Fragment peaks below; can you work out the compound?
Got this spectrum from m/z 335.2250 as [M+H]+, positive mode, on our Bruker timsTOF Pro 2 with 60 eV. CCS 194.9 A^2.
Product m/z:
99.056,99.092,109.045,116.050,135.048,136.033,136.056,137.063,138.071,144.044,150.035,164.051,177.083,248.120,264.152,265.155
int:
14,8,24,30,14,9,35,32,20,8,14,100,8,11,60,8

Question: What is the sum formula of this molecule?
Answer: C18H27FN4O
Question: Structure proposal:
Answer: CCN1CCN(c2ccc(C(=O)N3CCC(N)CC3)cc2F)CC1
